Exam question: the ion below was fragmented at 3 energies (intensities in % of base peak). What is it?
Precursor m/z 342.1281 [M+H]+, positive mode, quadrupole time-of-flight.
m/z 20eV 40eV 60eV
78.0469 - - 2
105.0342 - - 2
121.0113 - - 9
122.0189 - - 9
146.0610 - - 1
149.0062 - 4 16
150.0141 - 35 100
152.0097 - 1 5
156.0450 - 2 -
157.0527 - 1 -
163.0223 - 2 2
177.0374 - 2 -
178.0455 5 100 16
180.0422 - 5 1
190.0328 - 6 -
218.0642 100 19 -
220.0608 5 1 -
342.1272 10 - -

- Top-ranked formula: C18H19N3O2S
- Any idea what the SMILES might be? CCOc1ccc(-c2csc(Cn3c(C)cc(C)nc3=O)n2)cc1
